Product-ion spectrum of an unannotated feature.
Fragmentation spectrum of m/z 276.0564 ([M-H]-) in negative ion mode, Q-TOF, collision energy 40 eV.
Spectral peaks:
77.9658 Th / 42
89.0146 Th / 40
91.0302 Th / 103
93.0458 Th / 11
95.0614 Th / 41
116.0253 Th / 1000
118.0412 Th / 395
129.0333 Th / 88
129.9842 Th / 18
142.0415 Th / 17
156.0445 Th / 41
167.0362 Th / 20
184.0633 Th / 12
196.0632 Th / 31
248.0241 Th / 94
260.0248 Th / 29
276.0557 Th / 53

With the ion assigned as [M-H]-, the free molecule has mass 276.0564 + 1.0073 = 277.0637.
Of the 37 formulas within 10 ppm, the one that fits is C11H11N5O2S (+1.2 ppm, RDBE 9).
So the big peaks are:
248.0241 C9H6N5O2S-, loss of ethylene (C2H4)
118.0412 C6H4N3-, loss of C5H6N2O2S
116.0253 C6H2N3-, loss of C5H8N2O2S
95.0614 C5H7N2-, loss of C6H3N3O2S
91.0302 C5H3N2-, loss of C6H7N3O2S
89.0146 C5HN2-, loss of C6H9N3O2S
77.9658 NO2S-, loss of C11H10N4
Structural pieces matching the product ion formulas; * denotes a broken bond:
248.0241 *n1cc(S(=O)(=O)Nc2ccc(C#N)cn2)cn1
118.0412 *Nc1ccc(C#N)cn1
116.0253 *Nc1ccc(C#N)cn1
95.0614 *c1cnn(CC)c1
We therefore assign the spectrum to CCn1cc(S(=O)(=O)Nc2ccc(C#N)cn2)cn1, a compound of formula C11H11N5O2S.
